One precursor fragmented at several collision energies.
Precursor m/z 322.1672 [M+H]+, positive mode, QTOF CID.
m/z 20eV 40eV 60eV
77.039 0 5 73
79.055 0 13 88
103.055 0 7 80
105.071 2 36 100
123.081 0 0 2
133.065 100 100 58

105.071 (C8H9+) becomes the base peak at high energy, while 133.065 (C9H9O+) holds that role at low energy.
Q: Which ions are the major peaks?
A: 133.065 C9H9O+; 105.071 C8H9+; 103.055 C8H7+; 79.055 C6H7+; 77.039 C6H5+
Q: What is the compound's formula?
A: C18H19N5O
Q: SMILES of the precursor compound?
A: CCc1ccc(C(=O)N2CCN(c3cnc(C#N)cn3)CC2)cc1
Q: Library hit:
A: 5-[4-(4-ethylbenzoyl)piperazin-1-yl]pyrazine-2-carbonitrile
